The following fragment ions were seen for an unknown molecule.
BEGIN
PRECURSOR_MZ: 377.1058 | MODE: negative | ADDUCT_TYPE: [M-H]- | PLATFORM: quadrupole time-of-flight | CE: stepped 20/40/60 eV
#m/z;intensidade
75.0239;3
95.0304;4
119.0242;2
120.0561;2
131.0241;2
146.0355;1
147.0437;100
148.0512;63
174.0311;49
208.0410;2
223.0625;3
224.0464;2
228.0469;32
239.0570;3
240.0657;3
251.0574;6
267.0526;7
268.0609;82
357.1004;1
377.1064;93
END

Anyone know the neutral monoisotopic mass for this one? 378.1128. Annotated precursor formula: C20H14FN4O3-. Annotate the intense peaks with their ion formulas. 268.0609 C13H8N4O3-, 267.0526 C13H7N4O3-, 228.0469 C13H7FNO2-, 174.0311 C8H4N3O2-, 148.0512 C7H6N3O-. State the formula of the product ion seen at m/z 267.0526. C13H7N4O3-. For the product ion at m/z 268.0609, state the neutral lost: C7H6F. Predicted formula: C20H15FN4O3. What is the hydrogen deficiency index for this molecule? 15. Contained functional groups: amide; benzene ring; pyridine; imidazole; aryl fluoride. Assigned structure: [nH]1c(=O)[nH]c2cc(NC(=O)c3cccnc3OCc3ccccc3F)ccc12.
